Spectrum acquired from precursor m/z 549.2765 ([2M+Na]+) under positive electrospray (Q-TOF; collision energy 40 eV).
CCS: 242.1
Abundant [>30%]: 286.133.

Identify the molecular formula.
C14H18FN3O
Main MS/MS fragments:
286.133 C14H18FN3NaO+
